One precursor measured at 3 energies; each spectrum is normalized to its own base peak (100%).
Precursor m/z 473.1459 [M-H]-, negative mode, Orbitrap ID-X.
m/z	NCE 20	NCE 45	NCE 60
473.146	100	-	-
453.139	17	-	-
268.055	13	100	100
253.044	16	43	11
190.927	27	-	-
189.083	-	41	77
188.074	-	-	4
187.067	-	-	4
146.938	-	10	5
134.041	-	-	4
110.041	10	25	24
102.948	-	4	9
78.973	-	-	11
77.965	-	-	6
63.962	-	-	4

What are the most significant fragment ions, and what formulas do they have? 453.139 C23H22FN4O3S-; 110.041 C6H5FN-; 78.973 HNO2S-. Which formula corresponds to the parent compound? C23H24F2N4O3S. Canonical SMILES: Cc1nn(-c2ccc(F)cc2)c(C)c1S(=O)(=O)N1CCC(C(=O)Nc2ccccc2F)CC1.
